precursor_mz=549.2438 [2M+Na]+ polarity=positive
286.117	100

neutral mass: 263.1270
formula: C13H17N3O3
instrument: Bruker timsTOF Pro 2
collision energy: stepped 20/40/60 eV
ccs: 236.8
